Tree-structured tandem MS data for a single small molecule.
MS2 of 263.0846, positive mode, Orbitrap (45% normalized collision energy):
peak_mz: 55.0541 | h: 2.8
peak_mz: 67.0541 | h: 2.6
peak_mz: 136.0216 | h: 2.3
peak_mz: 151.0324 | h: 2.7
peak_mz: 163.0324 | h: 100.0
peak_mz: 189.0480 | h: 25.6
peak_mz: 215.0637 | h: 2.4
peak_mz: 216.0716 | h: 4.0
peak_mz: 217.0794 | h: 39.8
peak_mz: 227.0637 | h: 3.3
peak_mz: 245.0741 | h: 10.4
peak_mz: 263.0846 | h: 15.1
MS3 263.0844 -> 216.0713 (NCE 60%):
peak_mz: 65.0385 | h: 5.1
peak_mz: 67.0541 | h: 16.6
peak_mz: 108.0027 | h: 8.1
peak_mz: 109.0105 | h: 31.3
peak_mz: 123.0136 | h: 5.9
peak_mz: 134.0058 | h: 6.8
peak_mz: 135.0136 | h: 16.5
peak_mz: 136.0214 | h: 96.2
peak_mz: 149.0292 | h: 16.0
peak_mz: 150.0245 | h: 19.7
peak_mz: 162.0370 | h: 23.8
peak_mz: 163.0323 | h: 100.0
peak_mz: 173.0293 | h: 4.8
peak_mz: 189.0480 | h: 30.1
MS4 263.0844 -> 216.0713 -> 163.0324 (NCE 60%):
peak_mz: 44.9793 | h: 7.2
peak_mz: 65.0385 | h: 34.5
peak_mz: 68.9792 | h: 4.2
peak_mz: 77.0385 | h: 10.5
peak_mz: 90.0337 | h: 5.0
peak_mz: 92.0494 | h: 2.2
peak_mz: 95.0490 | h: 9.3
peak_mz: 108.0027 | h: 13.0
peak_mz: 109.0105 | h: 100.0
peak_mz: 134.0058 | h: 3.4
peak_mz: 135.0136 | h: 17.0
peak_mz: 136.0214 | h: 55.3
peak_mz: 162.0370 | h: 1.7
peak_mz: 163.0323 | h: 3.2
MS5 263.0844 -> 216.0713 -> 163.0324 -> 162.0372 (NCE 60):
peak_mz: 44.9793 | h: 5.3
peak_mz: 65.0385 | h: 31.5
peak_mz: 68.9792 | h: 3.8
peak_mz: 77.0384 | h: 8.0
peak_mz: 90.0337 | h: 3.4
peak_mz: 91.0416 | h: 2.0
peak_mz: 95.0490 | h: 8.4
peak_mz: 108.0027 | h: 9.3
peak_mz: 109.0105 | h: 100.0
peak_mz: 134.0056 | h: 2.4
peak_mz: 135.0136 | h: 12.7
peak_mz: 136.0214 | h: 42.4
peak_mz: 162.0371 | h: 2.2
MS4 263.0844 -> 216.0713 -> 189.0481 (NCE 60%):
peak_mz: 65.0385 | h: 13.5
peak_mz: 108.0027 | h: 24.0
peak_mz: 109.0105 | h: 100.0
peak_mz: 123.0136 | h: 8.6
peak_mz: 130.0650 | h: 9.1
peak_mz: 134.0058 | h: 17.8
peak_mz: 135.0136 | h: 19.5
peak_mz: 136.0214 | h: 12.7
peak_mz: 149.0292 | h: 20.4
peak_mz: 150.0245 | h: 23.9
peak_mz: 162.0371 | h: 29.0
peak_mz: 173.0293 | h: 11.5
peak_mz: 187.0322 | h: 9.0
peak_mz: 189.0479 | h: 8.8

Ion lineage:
C13H15N2O2S+ -(CH3O2)-> C12H12N2S+ -(C4H5)-> C8H7N2S+
C13H15N2O2S+ -(CH3O2)-> C12H12N2S+ -(C2H3)-> C10H9N2S+
Q: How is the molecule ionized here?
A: [M+H]+
Q: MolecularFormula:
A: C13H14N2O2S
Q: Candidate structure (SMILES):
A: O=C(O)C1CCN(c2nc3ccccc3s2)CC1
